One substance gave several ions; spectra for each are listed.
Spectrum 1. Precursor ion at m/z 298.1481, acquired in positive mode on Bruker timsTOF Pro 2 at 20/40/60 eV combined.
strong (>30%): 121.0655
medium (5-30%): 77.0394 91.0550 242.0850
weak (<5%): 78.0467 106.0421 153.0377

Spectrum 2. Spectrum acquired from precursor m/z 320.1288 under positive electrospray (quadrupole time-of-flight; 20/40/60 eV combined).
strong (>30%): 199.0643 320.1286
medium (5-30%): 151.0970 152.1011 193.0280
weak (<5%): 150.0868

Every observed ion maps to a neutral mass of 297.1408 from 298.1481 as [M+H]+; 297.1396 from 320.1288 as [M+Na]+.
Formula: C15H23NO3S
Fragments: from the [M+Na]+ precursor, 199.0643 C7H14NNaO2S+, 151.0970 C7H14NNaO+
Smiles: c1ccc(CS(=O)C(C)C(=O)NC(C)(C)C)cc1OC
Name: N-tert-butyl-2-[(3-methoxyphenyl)methanesulfinyl]propanamide
